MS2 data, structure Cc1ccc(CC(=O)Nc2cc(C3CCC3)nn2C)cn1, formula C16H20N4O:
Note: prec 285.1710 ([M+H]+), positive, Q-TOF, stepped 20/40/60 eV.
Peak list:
strong (>30%): 285.1715 124.0874
medium (5-30%): 257.1404 134.0605 152.1188 106.0654 150.0668 107.0730
weak (<5%): 77.0392 79.0552 109.0637 108.0814 80.0505 83.0611 95.0609 107.0606
